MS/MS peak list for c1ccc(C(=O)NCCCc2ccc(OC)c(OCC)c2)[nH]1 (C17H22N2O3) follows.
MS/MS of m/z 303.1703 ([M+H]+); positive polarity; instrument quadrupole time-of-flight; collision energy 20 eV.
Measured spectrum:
Large (> 30 %): 210.149 [C12H20NO2+]
Medium (5–30 %): 94.029 [C5H4NO+]; 165.092 [C10H13O2+]; 193.123 [C12H17O2+]
Small (≤ 5 %): 133.065 [C9H9O+]; 236.129 [C13H18NO3+]; 303.170 [C17H23N2O3+]
Collision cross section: 165.5
